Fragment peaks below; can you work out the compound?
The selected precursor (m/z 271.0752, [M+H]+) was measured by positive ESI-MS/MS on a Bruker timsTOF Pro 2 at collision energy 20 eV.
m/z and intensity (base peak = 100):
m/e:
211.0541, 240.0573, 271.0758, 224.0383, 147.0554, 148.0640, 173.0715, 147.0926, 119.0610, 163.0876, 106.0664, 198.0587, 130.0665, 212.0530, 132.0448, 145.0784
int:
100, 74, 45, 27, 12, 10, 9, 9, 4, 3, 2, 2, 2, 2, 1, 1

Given [M+H]+, one obtains M = 271.0752 - 1.0073 = 270.0679 Da.
39 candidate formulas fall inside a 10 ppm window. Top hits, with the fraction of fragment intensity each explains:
C9H8F2N6O2 +0.9 ppm, 94%
C11H14N2O4S +1.8 ppm, 97%
C10H16ClFO5 +3.3 ppm, 68%
Unlike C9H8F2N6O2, C11H14N2O4S can explain m/z 147.0926, namely as C9H11N2+.
Most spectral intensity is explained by C11H14N2O4S; it sits at +1.8 ppm with RDBE 6.
Consistent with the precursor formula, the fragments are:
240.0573 C10H12N2O3S+, loss of CH3O
224.0383 C10H10NO3S+, loss of CH5NO
211.0541 C9H11N2O2S+, loss of C2H4O2
173.0715 C10H9N2O+, loss of CH6O3S
148.0640 C8H8N2O+, loss of C3H7O3S
147.0926 C9H11N2+, loss of C2H4O4S
147.0554 C8H7N2O+, loss of C3H8O3S
Structural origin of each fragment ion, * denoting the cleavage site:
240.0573 *NC(=O)c1ccc(N2CCCS2(=O)=O)cc1
224.0383 *C(=O)c1ccc(N2CCCS2(=O)=O)cc1
With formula C11H14N2O4S, the structure that explains the spectrum is CONC(=O)c1ccc(N2CCCS2(=O)=O)cc1.
